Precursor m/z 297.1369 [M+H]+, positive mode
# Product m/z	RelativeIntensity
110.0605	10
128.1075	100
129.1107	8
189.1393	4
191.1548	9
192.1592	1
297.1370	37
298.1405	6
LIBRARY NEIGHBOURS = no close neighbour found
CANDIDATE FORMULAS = C15H21ClN2O2 (+1.6 ppm), C14H21N2O3P (+2.2 ppm), C13H20N4O2S (-3.6 ppm), C11H19F3N4S (+4.6 ppm); 31 CHNOPSFCl formulas within 10 ppm
FORMULA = C15H21ClN2O2
FRAGMENTS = 191.1548 C12H19N2+; 189.1393 C12H17N2+; 128.1075 C7H14NO+; 110.0605 C6H8NO+
RDBE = 6
GROUPS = amide, alcohol, tertiary amine, benzene ring, piperidine, aryl chloride
SMILES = O=C(CCN1CCC(CO)CC1)Nc1ccc(Cl)cc1
INSTRUMENT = Bruker timsTOF Pro 2
COLLISION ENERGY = 20 eV
CCS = 175.5
